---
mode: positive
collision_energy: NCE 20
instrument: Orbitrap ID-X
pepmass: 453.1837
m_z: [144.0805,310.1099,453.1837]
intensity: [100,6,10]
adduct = [M+H]+
formula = C26H21FN6O
rdbe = 19
class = Pyrazoles
groups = benzene ring, pyridine, indole, pyrazole, aryl fluoride
smiles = CCc1nn2c(nnc3c(=O)n(CCc4c[nH]c5ccccc45)ccc32)c1-c1ccc(F)cc1
